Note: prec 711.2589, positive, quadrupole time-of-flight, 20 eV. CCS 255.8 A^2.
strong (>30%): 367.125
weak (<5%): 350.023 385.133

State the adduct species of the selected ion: [2M+Na]+. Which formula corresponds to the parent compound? C16H19F3N2O3.
